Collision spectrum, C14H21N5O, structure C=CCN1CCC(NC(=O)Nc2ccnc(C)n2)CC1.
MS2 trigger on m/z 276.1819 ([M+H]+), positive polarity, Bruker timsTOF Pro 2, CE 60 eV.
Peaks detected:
> 30 %: 82.0656, 93.0453. 5–30 %: 80.0498, 81.0585, 84.0825, 94.0649, 96.0817, 110.0713, 122.0965, 124.1128, 125.0722, 136.0506.
Collision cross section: 262.3
